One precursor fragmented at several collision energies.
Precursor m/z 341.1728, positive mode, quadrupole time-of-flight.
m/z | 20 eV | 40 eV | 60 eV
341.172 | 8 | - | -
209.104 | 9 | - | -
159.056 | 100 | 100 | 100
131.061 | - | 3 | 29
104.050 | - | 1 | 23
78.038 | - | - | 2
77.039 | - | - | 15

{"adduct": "[M+H]+", "formula": "C17H20N6O2", "smiles": "COC1CN(C(=O)c2cnn3ccc(C)cc23)CC1c1cn(C)nn1", "name": "4-[(3S,4S)-4-methoxy-1-{5-methylpyrazolo[1,5-a]pyridine-3-carbonyl}pyrrolidin-3-yl]-1-methyl-1H-1,2,3-triazole"}
